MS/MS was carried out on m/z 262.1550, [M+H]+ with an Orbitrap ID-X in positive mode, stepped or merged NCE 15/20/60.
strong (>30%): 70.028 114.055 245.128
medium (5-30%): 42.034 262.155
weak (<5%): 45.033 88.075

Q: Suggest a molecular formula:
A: C14H19N3O2
Q: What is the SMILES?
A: NC1c2ccccc2CC1NC(=O)N1CCOCC1
